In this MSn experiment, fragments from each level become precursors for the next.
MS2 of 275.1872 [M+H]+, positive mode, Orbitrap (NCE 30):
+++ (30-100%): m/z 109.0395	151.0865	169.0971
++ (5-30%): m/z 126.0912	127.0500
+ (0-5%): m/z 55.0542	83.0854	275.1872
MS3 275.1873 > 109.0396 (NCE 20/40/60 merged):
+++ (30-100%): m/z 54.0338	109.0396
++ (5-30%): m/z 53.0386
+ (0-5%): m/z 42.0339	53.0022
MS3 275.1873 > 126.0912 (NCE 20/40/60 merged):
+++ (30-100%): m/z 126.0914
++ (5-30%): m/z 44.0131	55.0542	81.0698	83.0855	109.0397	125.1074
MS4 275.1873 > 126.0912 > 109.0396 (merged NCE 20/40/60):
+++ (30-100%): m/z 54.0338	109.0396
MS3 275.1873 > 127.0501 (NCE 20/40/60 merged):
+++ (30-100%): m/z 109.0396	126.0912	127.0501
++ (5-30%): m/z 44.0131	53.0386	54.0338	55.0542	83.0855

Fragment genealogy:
C15H23N4O+ -(C10H18N2)-> C5H5N2O+
- Formula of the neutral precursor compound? C15H22N4O
- Name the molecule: 3-cyclohexyl-5-[5-methyl-1-(propan-2-yl)-1H-pyrazol-3-yl]-1,2,4-oxadiazole
- Suggested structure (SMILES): C1CCC(c2noc(-c3cc(C)n(C(C)C)n3)n2)CC1
